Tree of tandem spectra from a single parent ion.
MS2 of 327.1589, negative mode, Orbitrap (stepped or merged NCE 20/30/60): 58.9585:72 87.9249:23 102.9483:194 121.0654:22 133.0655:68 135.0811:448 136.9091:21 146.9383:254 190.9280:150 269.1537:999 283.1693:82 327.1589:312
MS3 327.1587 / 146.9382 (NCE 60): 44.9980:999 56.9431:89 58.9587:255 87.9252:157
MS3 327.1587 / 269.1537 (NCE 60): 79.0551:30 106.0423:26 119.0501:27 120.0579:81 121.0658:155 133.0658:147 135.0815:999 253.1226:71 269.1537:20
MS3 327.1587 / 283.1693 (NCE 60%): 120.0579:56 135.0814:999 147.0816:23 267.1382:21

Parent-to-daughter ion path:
C20H23O4-, minus C2H2O2 gives C18H21O2-
C20H23O4-, minus CO2 gives C19H23O2-
Question: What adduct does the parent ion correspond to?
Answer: [M-H]-
Question: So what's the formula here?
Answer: C20H24O4
Question: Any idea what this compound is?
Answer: Sobetirome
Question: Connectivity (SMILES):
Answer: Cc1cc(OCC(=O)O)cc(C)c1Cc1ccc(O)c(C(C)C)c1
